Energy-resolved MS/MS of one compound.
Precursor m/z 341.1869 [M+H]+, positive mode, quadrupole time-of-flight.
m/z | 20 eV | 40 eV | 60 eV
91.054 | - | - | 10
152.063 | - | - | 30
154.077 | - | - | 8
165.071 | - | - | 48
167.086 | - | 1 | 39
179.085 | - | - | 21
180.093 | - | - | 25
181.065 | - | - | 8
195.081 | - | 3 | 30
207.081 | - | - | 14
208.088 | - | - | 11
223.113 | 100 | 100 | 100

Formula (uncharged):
C20H24N2O3
What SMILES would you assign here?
COCC(N)C(=O)NCc1ccc(-c2ccc3c(c2)CC(C)O3)cc1
